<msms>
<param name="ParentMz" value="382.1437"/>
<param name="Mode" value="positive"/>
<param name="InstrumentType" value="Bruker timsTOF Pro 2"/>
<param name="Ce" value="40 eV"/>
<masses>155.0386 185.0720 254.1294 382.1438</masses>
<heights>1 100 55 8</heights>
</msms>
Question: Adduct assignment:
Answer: [M+H]+
Question: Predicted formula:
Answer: C20H20ClN5O
Question: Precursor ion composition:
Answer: C20H21ClN5O+
Question: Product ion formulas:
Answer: 254.1294 C15H16N3O+
Question: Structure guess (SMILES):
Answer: Cc1nn(-c2ccccc2)cc1C(=O)N1CCN(c2ccncc2Cl)CC1
